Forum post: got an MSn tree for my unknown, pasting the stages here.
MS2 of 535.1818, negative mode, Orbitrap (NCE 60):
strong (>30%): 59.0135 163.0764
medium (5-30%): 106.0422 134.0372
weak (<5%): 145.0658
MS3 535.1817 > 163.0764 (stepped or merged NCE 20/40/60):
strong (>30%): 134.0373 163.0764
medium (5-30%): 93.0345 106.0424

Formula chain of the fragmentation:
C26H31O12- -(C16H20O10)-> C10H11O2-
1. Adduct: [M-H]-
2. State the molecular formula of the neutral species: C26H32O12
3. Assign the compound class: Carbohydrates and carbohydrate conjugates
4. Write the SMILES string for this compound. CC(=O)OC(C)C(O)(Cc1ccc(O)cc1)C(=O)OCc1ccc(OC2OC(CO)C(O)C(O)C2O)cc1
